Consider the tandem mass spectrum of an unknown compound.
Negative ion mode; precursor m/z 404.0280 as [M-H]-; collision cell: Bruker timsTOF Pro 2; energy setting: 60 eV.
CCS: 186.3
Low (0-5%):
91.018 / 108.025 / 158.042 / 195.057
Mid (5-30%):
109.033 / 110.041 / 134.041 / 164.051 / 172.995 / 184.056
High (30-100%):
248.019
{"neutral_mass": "405.0350", "precursor_ion": "C18H12ClFN3O3S-", "fragments": "248.019 C12H7FNO2S-, 110.041 C6H5FN-", "formula": "C18H13ClFN3O3S", "rdbe": "13", "groups": "amide; aniline nitrogen; sulfonamide; benzene ring; pyridine; aryl fluoride; aryl chloride", "smiles": "O=C(Nc1cccnc1)c1cc(S(=O)(=O)Nc2ccc(F)cc2)ccc1Cl", "name": "2-chloro-5-[(4-fluorophenyl)sulfamoyl]-N-(pyridin-3-yl)benzamide"}
